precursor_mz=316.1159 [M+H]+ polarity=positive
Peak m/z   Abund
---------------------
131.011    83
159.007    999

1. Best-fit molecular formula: C15H16F3NO3
2. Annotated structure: O=C(O)CC1CCCN(C(=O)c2cc(F)c(F)c(F)c2)CC1
3. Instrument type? Bruker timsTOF Pro 2
4. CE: 40 eV
5. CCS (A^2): 166.0
